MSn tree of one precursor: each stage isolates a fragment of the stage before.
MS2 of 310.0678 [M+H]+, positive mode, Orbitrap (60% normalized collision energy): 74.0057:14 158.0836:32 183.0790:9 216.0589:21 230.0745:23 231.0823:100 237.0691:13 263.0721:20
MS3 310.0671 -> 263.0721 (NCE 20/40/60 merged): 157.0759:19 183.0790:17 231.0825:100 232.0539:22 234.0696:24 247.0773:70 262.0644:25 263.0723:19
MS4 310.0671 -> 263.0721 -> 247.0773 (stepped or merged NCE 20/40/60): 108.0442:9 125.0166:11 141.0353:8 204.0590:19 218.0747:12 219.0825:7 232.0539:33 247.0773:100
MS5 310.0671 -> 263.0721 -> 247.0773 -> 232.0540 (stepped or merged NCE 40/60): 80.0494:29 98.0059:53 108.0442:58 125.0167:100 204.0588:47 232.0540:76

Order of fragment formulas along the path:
C13H16N3O2S2+ -(CH3S)-> C12H13N3O2S+ -(O)-> C12H13N3OS+ -(CH3)-> C11H10N3OS+
1. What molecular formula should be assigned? C13H15N3O2S2
2. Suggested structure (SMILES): CSc1ncc(C)c(Nc2ccc(S(C)(=O)=O)cc2)n1
